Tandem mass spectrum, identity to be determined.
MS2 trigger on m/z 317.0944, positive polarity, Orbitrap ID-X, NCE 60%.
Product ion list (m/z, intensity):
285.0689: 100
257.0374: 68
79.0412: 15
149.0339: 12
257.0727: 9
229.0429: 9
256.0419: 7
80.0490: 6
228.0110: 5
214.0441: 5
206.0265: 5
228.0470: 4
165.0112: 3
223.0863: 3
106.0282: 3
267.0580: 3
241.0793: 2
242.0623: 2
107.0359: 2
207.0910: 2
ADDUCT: [M+H]+
NEUTRAL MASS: 316.0882
NEUTRAL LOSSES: CH4O (methanol) to 285.0689
FORMULA: C16H16N2O3S
RDBE: 10
GROUPS: ester, amide, methoxy, pyridine, thiophene
SMILES: N(C(=O)c1ccncc1)c1sc2c(c1C(=O)OC)CCCC2
NAME: methyl 2-[(pyridin-4-ylcarbonyl)amino]-4,5,6,7-tetrahydro-1-benzothiophene-3-carboxylate
